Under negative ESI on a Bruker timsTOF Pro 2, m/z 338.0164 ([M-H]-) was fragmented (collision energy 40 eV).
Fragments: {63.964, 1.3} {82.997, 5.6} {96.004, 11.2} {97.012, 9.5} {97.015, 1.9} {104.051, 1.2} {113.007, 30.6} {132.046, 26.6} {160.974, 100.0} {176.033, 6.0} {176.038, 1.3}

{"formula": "C14H13NO5S2", "smiles": "C(=O)(O)c1cccc(CNC(=O)c2sccc2S(C)(=O)=O)c1"}
